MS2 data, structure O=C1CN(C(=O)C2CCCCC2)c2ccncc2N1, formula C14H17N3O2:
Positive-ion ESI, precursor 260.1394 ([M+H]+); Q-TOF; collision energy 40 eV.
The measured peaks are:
peak	mass	abundance	annotation
1	150.067	100	C7H8N3O+
2	122.072	20	C6H8N3+
3	83.086	13	C6H11+
4	95.061	2	C5H7N2+
